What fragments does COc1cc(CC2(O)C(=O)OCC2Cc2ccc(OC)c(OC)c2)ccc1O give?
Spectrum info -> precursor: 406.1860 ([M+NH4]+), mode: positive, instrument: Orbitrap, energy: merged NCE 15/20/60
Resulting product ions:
strong (>30%): 137.060 151.075 247.096 343.153 371.148
medium (5-30%): 107.049 149.060 172.088 173.060 174.068 188.083 189.091 203.106 325.143 389.159 406.186
